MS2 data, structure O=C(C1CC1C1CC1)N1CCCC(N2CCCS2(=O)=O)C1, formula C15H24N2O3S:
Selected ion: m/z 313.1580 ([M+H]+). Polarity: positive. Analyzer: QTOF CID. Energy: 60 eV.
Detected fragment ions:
peak	mz	Int. %	label
1	67.0546	2	C5H7+
2	77.0391	24	C6H5+
3	79.0549	61	C6H7+
4	81.0705	34	C6H9+
5	84.0814	100	C5H10N+
6	91.0549	2	C7H7+
7	105.0696	2	C8H9+
